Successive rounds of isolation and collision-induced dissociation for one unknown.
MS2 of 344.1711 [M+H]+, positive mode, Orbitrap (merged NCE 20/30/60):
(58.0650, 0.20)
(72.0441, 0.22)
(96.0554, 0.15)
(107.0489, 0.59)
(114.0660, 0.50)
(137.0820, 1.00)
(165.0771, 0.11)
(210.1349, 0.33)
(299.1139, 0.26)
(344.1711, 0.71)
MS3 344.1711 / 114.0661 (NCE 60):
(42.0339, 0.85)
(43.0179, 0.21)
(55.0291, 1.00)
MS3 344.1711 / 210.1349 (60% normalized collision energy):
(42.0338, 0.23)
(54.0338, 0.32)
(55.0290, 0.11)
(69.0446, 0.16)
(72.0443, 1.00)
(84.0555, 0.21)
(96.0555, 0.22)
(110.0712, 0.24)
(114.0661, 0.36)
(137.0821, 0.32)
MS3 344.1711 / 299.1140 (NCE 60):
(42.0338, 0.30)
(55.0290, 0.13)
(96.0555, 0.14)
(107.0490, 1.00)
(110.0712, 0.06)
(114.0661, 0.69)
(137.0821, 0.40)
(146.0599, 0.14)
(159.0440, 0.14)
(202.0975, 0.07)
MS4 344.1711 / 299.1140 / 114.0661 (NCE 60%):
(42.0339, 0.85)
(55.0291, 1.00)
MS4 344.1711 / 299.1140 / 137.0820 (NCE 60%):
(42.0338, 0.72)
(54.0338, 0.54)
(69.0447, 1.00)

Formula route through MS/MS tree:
C17H22N5O3+, minus C8H6O2 gives C9H16N5O+
C17H22N5O3+, minus C2H7N gives C15H15N4O3+, minus C9H6O3 gives C6H9N4+
1. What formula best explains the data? C17H21N5O3
2. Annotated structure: Cc1nnc2n1CC(C(=O)N(C)C)N(C(=O)Cc1cccc(O)c1)C2
